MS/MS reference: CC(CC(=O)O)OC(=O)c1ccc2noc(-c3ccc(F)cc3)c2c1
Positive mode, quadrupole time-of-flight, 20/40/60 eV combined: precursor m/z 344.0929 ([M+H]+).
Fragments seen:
0-5% at m/z 140.0510; 194.0609; 196.0558.
5-30% at m/z 184.0561; 213.0579; 157.0450; 344.0938; 166.0654; 158.0424; 139.0544.
30-100% at m/z 258.0570; 240.0462; 214.0665; 185.0636; 212.0511.
Ion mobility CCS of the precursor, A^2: 179.3
